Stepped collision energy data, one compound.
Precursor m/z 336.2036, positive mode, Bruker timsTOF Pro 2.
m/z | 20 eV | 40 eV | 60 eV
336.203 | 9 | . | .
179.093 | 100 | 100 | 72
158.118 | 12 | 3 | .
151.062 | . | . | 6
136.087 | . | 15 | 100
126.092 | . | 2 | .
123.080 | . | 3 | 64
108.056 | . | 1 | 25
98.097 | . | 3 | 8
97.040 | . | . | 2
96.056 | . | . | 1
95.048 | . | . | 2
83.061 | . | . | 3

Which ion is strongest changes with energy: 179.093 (C8H11N4O+) at the low end, 136.087 (C7H10N3+) at the high end.
{"adduct": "[M+H]+", "fragments": "179.093 C8H11N4O+, 158.118 C8H16NO2+, 136.087 C7H10N3+, 123.080 C8H11O+, 108.056 C5H6N3+", "formula": "C16H25N5O3", "smiles": "COC(=O)C1(C)CN(C(=O)NCCc2nnc3n2CCC3)CC1C"}
